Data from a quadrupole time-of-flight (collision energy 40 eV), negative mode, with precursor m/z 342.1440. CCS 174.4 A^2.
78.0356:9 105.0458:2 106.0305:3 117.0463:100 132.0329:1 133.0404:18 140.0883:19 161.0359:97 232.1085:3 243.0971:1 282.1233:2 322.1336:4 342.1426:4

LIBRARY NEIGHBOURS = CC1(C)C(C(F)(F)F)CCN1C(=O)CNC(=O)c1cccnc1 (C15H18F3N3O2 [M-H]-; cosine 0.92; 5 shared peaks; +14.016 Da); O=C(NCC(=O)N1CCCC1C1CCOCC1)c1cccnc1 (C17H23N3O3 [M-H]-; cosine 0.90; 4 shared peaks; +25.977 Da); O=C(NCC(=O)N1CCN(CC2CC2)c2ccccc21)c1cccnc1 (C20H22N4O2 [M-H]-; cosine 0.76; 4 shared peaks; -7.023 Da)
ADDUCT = [M-H]-
CANDIDATE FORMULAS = C12H30N3O2PS2 (-1.3 ppm), C16H20F3N3O2 (+1.5 ppm), C16H23F2N3OS (-5.0 ppm), C12H16F3N9 (+9.3 ppm); 52 CHNOPSFCl formulas within 10 ppm
FORMULA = C16H20F3N3O2
FRAGMENTS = 161.0359 C8H5N2O2-; 140.0883 C8H11FN-; 117.0463 C7H5N2-
RDBE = 7
SMILES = C1(C(F)(F)F)CCN(C(=O)CNC(=O)c2cccnc2)CC1(C)C
